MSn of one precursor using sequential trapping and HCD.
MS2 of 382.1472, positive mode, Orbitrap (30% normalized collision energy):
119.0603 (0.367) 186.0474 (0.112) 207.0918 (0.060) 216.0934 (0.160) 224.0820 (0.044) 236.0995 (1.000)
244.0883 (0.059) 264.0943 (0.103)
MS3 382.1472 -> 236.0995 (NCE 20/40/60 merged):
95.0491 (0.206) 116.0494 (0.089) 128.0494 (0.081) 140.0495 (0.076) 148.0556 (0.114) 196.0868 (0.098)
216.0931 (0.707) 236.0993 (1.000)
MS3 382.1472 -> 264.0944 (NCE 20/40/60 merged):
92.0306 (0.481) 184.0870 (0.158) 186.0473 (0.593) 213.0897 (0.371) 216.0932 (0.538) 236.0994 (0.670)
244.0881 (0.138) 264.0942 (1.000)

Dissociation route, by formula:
C20H18F2N5O+ -(C8H6N2O)-> C12H12F2N3+
C20H18F2N5O+ -(C7H6N2)-> C13H12F2N3O+
What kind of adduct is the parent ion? [M+H]+
Neutral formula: C20H17F2N5O
Translate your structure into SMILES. Cn1ncc(NC(=O)C(c2ccccc2)n2cnc3ccccc32)c1C(F)F
